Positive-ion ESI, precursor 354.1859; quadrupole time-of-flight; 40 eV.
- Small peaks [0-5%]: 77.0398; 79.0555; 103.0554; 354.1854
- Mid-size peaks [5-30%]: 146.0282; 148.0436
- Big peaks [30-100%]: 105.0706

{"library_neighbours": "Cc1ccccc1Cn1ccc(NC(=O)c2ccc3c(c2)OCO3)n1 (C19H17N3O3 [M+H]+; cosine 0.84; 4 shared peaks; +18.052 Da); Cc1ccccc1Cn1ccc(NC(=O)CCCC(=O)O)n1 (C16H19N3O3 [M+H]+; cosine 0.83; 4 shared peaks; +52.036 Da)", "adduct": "[M+H]+", "formula": "C17H27N3O3S", "fragments": "148.0436 C5H10NO2S+, 146.0282 C5H8NO2S+, 105.0706 C8H9+, 79.0555 C6H7+", "smiles": "CCN(C)Cc1cccc(CNC(=O)CN2CCS(=O)(=O)CC2)c1", "name": "2-(1,1-dioxo-1lambda6-thiomorpholin-4-yl)-N-[(3-{[ethyl(methyl)amino]methyl}phenyl)methyl]acetamide"}
